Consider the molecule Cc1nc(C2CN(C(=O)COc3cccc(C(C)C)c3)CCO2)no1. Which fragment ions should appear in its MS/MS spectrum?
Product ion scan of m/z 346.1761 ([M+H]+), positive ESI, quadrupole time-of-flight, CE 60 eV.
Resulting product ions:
moderate: m/z 119.086 [C9H11+]	77.039 [C6H5+]	98.061 [C5H8NO+]	117.071 [C9H9+]	107.050 [C7H7O+]	79.055 [C6H7+]	86.060 [C4H8NO+]	96.056 [C4H6N3+]	103.055 [C8H7+]	104.063 [C8H8+]	113.072 [C5H9N2O+]
intense: m/z 91.055 [C7H7+]
Ion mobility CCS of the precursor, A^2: 186.2
